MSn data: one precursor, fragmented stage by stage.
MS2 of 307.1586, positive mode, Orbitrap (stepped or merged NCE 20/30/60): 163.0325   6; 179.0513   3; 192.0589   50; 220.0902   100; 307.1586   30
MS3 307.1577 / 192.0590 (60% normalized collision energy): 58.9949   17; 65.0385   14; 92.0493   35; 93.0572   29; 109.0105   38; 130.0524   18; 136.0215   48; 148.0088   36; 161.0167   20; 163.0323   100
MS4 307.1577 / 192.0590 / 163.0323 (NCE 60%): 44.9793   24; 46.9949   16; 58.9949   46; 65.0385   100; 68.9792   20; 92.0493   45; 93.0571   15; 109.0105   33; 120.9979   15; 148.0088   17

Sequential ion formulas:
C15H23N4OS+, minus C6H13NO gives C9H10N3S+, minus CH3N gives C8H7N2S+
Precursor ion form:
[M+H]+
Formula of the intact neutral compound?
C15H22N4OS
Proposed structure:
C(CCN1CCOCC1)Nc1ncnc2sc(C)c(C)c12
